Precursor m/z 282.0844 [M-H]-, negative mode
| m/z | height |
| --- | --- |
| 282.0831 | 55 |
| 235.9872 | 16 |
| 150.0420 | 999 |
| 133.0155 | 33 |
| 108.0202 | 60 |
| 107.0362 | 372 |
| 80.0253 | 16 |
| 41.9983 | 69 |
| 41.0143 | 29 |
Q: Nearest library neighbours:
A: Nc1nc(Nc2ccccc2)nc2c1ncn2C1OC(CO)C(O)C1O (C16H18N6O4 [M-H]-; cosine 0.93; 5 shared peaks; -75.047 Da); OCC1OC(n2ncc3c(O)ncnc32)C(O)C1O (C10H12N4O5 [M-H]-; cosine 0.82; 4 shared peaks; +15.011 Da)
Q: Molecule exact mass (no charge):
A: 283.0917
Q: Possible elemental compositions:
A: C10H13N5O5 (0.0 ppm), C10H21NO4S2 (+1.7 ppm), C11H20ClFNO2P (+4.4 ppm), C11H9N9O (-4.7 ppm), C9H17NO9 (+4.8 ppm); 15 CHNOPSFCl formulas within 5 ppm
Q: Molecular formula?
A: C10H13N5O5
Q: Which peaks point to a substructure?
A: 41.9983 = cyanate
Q: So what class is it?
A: Purine nucleosides
Q: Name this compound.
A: isoguanosine
Q: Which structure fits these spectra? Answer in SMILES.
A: c12ncn(C3OC(CO)C(O)C3O)c1nc(=O)[nH]c2N
Q: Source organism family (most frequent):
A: Euphorbiaceae
Q: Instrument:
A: Orbitrap ID-X, MSn scans merged into one pseudo-MS2
Q: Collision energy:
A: NCE 20/30/40/60 merged
